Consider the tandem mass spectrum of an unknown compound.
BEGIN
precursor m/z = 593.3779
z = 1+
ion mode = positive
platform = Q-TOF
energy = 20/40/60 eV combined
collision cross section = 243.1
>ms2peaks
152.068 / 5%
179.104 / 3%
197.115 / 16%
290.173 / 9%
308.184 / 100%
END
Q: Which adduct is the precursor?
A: [2M+Na]+
Q: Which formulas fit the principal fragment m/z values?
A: 308.184 C15H27NNaO4+, 290.173 C15H25NNaO3+, 152.068 C6H11NNaO2+
Q: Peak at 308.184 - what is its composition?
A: C15H27NNaO4+
Q: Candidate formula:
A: C15H27NO4
Q: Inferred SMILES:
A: CCCC(O)(CCC)CC(=O)N1CCCCC1C(=O)O
Q: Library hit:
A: 1-(3-hydroxy-3-propylhexanoyl)piperidine-2-carboxylic acid
